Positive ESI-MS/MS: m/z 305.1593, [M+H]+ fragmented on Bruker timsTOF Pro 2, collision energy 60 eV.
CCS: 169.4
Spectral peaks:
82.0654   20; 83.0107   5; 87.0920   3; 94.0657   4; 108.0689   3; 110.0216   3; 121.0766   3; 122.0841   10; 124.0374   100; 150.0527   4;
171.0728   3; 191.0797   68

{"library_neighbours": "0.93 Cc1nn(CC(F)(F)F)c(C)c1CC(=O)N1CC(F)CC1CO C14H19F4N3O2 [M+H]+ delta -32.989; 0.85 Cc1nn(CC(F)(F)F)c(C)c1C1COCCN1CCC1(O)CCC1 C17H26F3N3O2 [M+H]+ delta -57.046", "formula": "C13H19F3N4O", "fragments": "191.0797 C8H10F3N2+; 122.0841 C7H10N2+; 94.0657 C6H8N+; 87.0920 C4H11N2+; 83.0107 C2H2F3+; 82.0654 C5H8N+", "smiles": "Cc1nn(CC(F)(F)F)c(C)c1CC(=O)N1CCNCC1", "name": "2-[3,5-dimethyl-1-(2,2,2-trifluoroethyl)-1H-pyrazol-4-yl]-1-(piperazin-1-yl)ethan-1-one"}
